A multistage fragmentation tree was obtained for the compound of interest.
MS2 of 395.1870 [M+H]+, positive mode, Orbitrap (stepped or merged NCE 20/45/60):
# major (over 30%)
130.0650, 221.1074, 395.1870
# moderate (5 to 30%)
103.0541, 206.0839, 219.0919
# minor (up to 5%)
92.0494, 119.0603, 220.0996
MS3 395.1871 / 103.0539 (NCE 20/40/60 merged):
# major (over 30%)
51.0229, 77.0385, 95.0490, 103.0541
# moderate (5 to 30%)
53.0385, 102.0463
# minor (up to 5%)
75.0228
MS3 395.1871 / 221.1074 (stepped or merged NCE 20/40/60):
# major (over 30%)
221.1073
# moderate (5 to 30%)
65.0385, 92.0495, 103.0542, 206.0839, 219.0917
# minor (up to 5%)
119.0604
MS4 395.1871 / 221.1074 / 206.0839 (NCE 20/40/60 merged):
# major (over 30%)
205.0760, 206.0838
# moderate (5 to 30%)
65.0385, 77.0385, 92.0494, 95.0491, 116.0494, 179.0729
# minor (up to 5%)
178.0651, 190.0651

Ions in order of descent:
C25H23N4O+, minus C17H16N4O gives C8H7+
C25H23N4O+, minus C10H10N2O gives C15H13N2+, minus CH3 gives C14H10N2+
- Deduce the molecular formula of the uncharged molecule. C25H22N4O
- Identify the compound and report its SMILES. O=C(Cn1ccc2ccccc21)NC(Cc1ccccc1)c1nc2ccccc2[nH]1
